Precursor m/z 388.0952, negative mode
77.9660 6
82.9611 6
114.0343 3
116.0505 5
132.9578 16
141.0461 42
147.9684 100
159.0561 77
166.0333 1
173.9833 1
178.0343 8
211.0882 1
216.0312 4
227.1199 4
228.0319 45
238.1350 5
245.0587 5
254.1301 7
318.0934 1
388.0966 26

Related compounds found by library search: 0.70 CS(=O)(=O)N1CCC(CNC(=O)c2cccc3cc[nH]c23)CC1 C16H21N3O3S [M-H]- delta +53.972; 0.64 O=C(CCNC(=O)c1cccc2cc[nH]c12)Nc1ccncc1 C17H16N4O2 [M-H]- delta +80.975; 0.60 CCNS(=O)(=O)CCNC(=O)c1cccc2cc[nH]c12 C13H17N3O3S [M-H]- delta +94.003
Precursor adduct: [M-H]-
Formulas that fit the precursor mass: C8H20ClF4N7O2S (+0.2 ppm), C16H18F3N3O3S (+1.0 ppm), C19H12FN7O2 (-3.0 ppm), C17H11F4N7 (+3.3 ppm), C23H16FNO4 (-9.9 ppm); 152 CHNOPSFCl formulas within 10 ppm
Provide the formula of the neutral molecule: C16H18F3N3O3S
Precursor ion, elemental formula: C16H17F3N3O3S-
Groups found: amide, sulfonamide, benzene ring, indole, piperidine, trifluoromethyl
2D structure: O=C(NCC1CCN(S(=O)(=O)C(F)(F)F)CC1)c1cccc2cc[nH]c12
Instrument: Bruker timsTOF Pro 2
Which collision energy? 40 eV
Collision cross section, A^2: 187.1
